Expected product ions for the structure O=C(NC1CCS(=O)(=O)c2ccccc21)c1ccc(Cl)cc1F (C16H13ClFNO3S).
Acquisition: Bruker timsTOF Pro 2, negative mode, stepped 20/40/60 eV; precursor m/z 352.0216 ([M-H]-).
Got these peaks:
222.023; 100% / 141.002; 98% / 352.022; 85% / 128.992; 57% / 108.985; 37% / 158.062; 13% / 77.040; 7% / 93.035; 3%
Collision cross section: 178.0
